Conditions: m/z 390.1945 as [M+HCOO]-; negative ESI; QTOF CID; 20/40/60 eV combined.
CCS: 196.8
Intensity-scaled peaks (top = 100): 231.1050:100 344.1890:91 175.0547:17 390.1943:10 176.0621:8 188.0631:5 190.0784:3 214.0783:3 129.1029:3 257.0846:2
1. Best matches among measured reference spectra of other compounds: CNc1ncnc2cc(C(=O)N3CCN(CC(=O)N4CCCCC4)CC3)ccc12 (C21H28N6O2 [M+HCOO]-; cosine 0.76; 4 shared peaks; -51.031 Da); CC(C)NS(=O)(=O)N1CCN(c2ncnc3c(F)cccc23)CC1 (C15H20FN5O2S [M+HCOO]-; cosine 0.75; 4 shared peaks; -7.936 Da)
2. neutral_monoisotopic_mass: 345.1965
3. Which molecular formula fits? C18H24FN5O
4. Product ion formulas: 344.1890 C18H23FN5O-; 231.1050 C12H12FN4-; 190.0784 C10H9FN3-; 188.0631 C10H7FN3-; 176.0621 C9H7FN3-
5. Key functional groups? urea; benzene ring; aryl fluoride
6. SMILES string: CCC(C)(C)NC(=O)NC1CCc2nnc(-c3ccc(F)cc3)n2C1
